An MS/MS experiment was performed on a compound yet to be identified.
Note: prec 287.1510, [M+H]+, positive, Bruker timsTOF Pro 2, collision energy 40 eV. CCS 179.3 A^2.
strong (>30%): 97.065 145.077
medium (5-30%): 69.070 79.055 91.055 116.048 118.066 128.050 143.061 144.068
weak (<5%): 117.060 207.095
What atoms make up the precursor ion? C15H19N4O2+. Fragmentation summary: 143.061 C9H7N2+, 128.050 C9H6N+, 118.066 C8H8N+, 97.065 C6H9O+, 69.070 C5H9+. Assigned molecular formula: C15H18N4O2. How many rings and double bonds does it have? 9. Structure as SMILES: CC1(C)CC1C(=O)Nc1ccc(-n2cc(CO)nn2)cc1.
